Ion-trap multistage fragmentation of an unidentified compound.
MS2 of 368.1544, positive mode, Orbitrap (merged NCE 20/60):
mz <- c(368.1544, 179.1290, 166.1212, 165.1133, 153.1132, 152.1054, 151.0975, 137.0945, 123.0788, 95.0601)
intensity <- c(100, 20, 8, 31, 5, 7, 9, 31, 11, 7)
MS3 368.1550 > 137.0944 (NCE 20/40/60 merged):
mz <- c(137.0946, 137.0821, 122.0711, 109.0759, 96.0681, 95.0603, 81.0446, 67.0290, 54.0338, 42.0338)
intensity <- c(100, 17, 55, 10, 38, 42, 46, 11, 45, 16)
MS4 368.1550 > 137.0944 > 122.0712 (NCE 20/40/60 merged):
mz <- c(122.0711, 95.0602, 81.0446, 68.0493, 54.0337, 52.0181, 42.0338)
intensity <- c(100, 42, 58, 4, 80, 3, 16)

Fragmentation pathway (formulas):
C16H23FN5O2S+ -(C9H12FN2O2S)-> C7H11N3+ -(CH3)-> C6H8N3+
Selected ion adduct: [M+H]+
Formula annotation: C16H22FN5O2S
Resolved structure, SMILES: Cc1nc(NCCNS(=O)(=O)c2cc(F)ccc2C)cc(N(C)C)n1
